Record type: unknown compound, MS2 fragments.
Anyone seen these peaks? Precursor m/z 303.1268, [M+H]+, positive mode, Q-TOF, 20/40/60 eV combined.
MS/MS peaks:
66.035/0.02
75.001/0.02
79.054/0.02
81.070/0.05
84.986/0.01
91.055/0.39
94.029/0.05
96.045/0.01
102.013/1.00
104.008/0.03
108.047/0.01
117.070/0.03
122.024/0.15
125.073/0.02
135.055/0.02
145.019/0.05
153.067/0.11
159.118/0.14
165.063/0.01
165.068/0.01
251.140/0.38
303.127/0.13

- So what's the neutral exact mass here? 302.1201
- Parent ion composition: C15H19N4OS+
- Identify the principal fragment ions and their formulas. 159.118 C12H15+; 102.013 C2H4N3S+; 91.055 C7H7+
- Formula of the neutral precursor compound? C15H18N4OS
- Molecular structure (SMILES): c1ccc(C(NC(=O)Nc2nncs2)C2CCCC2)cc1
- So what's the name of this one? 1-[cyclopentyl(phenyl)methyl]-3-(1,3,4-thiadiazol-2-yl)urea
